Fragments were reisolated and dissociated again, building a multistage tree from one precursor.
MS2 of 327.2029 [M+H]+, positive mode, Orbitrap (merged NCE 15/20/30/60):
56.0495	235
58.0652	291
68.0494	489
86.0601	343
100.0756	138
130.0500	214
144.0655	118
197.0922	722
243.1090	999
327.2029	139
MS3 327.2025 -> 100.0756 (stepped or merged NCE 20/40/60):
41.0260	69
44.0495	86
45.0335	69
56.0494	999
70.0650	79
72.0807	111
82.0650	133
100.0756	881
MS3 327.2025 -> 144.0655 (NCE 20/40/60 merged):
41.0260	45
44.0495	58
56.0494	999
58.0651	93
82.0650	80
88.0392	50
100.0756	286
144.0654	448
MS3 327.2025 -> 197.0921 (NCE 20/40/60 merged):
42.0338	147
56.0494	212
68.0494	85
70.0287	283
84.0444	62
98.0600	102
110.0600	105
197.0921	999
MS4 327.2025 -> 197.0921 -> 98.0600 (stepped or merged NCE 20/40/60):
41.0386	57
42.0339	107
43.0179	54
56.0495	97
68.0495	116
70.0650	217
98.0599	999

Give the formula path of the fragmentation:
C15H27N4O4+ -(C10H17N3O3)-> C5H10NO+
C15H27N4O4+ -(C9H17N3O)-> C6H10NO3+
FORMULA	C15H26N4O4
SMILES	CC(C)CC(C)OC(=O)N1CCOC(Cn2cc(CO)nn2)C1
